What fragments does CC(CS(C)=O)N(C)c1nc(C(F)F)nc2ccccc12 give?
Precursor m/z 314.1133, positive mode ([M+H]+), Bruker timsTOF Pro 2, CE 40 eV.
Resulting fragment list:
major | 208.069; 250.116
moderate | 180.050; 230.109
minor | 188.062; 210.085; 234.084; 236.099
Collision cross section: 164.9
